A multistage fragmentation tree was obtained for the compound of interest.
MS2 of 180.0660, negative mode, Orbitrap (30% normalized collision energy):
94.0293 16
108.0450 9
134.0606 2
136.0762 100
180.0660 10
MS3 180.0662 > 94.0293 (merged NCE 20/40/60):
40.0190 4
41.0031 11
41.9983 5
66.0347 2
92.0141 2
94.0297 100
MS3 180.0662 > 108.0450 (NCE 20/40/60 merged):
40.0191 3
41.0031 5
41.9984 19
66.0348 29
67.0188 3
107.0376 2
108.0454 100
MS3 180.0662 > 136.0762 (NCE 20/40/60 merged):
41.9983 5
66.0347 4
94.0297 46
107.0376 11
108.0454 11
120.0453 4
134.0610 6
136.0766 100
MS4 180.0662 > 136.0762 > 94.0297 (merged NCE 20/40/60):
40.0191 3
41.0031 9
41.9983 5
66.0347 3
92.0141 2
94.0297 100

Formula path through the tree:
C9H10NO3- -(C4H6O2)-> C5H4NO-
C9H10NO3- -(C3H4O2)-> C6H6NO-
C9H10NO3- -(CO2)-> C8H10NO- -(C3H6)-> C5H4NO-
ADDUCT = [M-H]-
FORMULA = C9H11NO3
SMILES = CC(C)c1ccc(C(=O)O)c(=O)[nH]1
